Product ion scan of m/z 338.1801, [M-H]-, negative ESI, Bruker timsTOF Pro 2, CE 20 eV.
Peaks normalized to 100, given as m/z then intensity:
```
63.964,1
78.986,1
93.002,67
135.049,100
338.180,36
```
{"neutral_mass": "339.1868", "precursor_ion": "C18H28NO3S-", "fragments": "135.049 C5H11O2S-; 93.002 C2H5O2S-", "formula": "C18H29NO3S", "name": "N-[2-(4-tert-butylphenyl)ethyl]-2-(propane-1-sulfonyl)propanamide", "smiles": "CCCS(=O)(=O)C(C)C(=O)NCCc1ccc(C(C)(C)C)cc1"}
